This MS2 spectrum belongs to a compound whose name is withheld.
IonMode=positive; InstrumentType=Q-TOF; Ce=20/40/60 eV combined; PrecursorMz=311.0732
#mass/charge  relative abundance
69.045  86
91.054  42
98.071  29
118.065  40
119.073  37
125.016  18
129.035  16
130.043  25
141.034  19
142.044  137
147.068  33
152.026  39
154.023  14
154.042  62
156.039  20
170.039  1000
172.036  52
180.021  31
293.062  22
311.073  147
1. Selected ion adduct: [M+H]+
2. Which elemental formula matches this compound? C13H15ClN4OS
3. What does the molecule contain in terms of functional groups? amide; thioether; benzene ring; aryl chloride
4. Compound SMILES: Cc1ccc(NC(=O)CSc2nnc(C)n2C)c(Cl)c1
